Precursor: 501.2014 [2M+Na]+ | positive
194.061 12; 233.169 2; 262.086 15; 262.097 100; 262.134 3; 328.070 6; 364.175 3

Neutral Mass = 239.1059
Formula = C14H13N3O
Smiles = C#Cc1cccc(NC(=O)CCn2cccn2)c1
Instrument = Bruker timsTOF Pro 2
Collision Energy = stepped 20/40/60 eV
Ccs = 207.9
